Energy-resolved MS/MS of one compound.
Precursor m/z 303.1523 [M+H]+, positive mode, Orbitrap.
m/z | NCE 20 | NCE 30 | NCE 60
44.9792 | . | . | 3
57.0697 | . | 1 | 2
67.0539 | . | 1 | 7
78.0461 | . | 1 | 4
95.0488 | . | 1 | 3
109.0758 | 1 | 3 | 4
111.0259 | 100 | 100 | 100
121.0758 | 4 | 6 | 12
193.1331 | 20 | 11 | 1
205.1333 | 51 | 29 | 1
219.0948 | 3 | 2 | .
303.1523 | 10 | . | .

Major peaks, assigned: 205.1333 C12H17N2O+; 193.1331 C11H17N2O+; 121.0758 C7H9N2+; 111.0259 C6H7S+. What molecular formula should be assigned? C17H22N2OS. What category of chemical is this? Benzenoids > Benzene and substituted derivatives. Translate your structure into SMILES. c1cc(NC(=O)CCCC)ccc1NCc1ccc(C)s1.
